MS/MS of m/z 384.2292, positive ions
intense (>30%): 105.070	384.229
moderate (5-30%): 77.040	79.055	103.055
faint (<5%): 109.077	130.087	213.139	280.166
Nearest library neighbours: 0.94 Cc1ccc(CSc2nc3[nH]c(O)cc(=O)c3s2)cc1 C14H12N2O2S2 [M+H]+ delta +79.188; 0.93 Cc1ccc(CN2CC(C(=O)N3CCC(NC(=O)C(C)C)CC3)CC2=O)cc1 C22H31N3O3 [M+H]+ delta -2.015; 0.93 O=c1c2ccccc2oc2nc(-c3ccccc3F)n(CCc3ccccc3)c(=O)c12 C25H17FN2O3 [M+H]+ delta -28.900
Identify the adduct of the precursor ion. [M+H]+
Formula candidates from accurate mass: C21H34ClNO3 (-2.1 ppm), C22H29N3O3 (+2.7 ppm), C17H35F2N3S2 (-5.5 ppm), C15H34N3O6P (+8.9 ppm); 46 CHNOPSFCl formulas within 10 ppm
Based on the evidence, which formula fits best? C22H29N3O3
For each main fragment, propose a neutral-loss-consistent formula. 280.166 C14H22N3O3+; 105.070 C8H9+; 103.055 C8H7+; 79.055 C6H7+; 77.040 C6H5+
Structure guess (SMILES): N1(C(=O)CCc2c(C)nn(Cc3ccc(C)cc3)c2C)CCC(C)(C(=O)O)C1
Instrument: Bruker timsTOF Pro 2
Collision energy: stepped 20/40/60 eV
Collision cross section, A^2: 193.5
